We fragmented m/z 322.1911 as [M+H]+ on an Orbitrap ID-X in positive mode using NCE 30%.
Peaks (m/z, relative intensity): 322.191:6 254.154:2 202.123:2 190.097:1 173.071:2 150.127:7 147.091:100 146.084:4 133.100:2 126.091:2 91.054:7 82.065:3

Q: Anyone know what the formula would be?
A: C20H23N3O
Q: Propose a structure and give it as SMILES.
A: N(C(=O)Nc1cn(C)c2ccccc12)C(C)CCc1ccccc1
